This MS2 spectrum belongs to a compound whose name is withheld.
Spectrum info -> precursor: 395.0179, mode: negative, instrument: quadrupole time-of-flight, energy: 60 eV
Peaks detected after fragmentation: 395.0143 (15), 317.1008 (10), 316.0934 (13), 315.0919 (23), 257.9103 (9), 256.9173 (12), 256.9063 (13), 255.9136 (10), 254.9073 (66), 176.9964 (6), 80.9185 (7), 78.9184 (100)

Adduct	[M-H]-
Neutral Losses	Br (a bromine radical) to 316.0934
Formula	C17H18BrClN2O2
Name	6-bromo-8-chloro-3-(4-methylazepane-1-carbonyl)-1,4-dihydroquinolin-4-one
Smiles	CC1CCCN(C(=O)c2c[nH]c3c(Cl)cc(Br)cc3c2=O)CC1
